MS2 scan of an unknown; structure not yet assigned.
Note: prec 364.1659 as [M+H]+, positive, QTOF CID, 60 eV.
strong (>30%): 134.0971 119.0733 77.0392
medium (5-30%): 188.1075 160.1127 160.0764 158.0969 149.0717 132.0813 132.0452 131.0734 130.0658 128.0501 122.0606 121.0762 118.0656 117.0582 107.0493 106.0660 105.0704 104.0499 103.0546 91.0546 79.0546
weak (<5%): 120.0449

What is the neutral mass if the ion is [M+H]+? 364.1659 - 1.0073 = 363.1586 Da.
Mass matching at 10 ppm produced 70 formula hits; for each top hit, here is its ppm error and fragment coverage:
C21H21N3O3 +0.9 ppm, 100%
C14H21N9OS -1.0 ppm, 100%
C18H22FN3O4 -2.2 ppm, 100%
C16H22ClN7O +3.3 ppm, 100%
C15H22N7O2P +3.8 ppm, 100%
Rather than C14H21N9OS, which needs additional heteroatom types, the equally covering C21H21N3O3 is selected (+0.9 ppm, RDBE 13).
Key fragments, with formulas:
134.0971 C9H12N+, loss of C12H10N2O3
132.0813 C9H10N+, loss of C12H12N2O3
119.0733 C8H9N+, loss of C13H13N2O3
106.0660 C7H8N+, loss of C14H14N2O3
77.0392 C6H5+, loss of C15H17N3O3; phenyl
Proposed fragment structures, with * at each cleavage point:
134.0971 *CN(*)c1ccc(CC)cc1
132.0813 *CN(*)c1ccc(CC)cc1
119.0733 *N(*)c1ccc(CC)cc1
77.0392 *c1ccccc1
Assigned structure CCc1ccc(N2CC(c3nc(COc4ccccc4)no3)CC2=O)cc1; molecular formula C21H21N3O3.
